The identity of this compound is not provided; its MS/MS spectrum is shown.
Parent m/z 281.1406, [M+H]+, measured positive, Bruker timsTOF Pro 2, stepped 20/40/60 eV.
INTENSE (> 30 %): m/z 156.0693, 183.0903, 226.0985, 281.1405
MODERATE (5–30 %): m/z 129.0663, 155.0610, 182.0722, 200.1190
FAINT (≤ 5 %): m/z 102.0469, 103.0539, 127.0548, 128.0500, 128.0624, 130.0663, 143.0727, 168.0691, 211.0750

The [M+H]+ assignment implies a neutral mass of 281.1406 - 1.0073 = 280.1333 Da.
We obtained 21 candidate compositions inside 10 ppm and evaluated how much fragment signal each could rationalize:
C8H18ClFN8 +2.2 ppm, 45%
C16H16N4O +3.3 ppm, 74%
C8H20N6O3S +5.6 ppm, 73%
Candidate C16H16N4O preferred (+3.3 ppm, RDBE 11); candidates such as C8H20N6O3S achieve the same coverage only with more heteroatom kinds.
Observed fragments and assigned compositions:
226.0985 C13H12N3O+, loss of C3H5N
200.1190 C12H14N3+, loss of C4H3NO
182.0722 C11H8N3+, loss of C5H9NO
156.0693 C10H8N2+, loss of C6H9N2O
155.0610 C10H7N2+, loss of C6H10N2O
130.0663 C9H8N+, loss of C7H9N3O
On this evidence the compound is 3-(prop-2-yn-1-yl)-1-{1-[4-(pyrimidin-5-yl)phenyl]ethyl}urea (C16H16N4O), SMILES c1ncncc1-c1ccc(C(C)NC(=O)NCC#C)cc1.
